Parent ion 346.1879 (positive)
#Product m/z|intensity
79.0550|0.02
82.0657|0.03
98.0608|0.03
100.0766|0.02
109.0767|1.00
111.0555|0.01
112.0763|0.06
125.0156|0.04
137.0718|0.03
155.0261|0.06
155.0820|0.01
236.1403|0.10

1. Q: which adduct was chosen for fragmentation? [M+H]+
2. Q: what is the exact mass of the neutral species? 345.1801
3. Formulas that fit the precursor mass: C11H29Cl2N7O (-1.3 ppm), C17H23N5O3 (+1.5 ppm), C16H27NO7 (+5.4 ppm), C10H28N5O6P (+8.4 ppm), C15H22F3N5O (+8.6 ppm); 37 CHNOPSFCl formulas within 10 ppm
4. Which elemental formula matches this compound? C17H23N5O3
5. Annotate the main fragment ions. 236.1403 C12H18N3O2+, 137.0718 C7H9N2O+, 112.0763 C6H10NO+, 109.0767 C6H9N2+
6. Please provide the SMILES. Cc1cc(C)n(CC(=O)N2CCOC(C)C2c2nc(C3CC3)no2)n1
7. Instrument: Bruker timsTOF Pro 2
8. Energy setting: 40 eV
9. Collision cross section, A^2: 185.3
